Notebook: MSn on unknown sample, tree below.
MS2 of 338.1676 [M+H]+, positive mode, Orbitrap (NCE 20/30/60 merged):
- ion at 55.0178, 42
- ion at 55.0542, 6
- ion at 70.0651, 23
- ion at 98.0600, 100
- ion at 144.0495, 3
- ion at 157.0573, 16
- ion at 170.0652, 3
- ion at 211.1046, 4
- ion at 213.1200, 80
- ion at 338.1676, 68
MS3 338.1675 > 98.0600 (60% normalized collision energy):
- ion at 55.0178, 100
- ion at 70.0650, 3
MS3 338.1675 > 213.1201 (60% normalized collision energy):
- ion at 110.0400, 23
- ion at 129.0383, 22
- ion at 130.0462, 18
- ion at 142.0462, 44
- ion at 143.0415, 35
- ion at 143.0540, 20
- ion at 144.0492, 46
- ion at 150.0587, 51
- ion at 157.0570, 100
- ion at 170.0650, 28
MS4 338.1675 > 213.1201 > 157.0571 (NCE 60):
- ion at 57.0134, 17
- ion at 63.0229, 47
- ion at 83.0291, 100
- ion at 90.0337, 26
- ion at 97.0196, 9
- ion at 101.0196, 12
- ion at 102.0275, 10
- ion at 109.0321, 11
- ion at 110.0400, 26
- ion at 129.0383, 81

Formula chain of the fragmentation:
C17H22F2N3O2+ -(C12H14F2N2O)-> C5H8NO+
C17H22F2N3O2+ -(C6H7NO2)-> C11H15F2N2+ -(C4H8)-> C7H7F2N2+
{"formula": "C17H21F2N3O2", "smiles": "O=C1CCCC(C(=O)Nc2cc(F)c(F)cc2N2CCCCC2)N1"}
